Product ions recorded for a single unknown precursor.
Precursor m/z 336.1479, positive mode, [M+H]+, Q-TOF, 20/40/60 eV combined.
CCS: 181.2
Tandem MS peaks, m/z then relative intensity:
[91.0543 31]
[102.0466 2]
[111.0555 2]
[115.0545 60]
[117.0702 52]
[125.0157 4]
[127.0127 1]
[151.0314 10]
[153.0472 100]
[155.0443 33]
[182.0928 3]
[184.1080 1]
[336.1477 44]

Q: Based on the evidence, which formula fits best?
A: C17H22ClN3O2
Q: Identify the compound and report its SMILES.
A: C1(c2nnc(C)o2)CN(Cc2c(Cl)cccc2CC)CC(C)O1
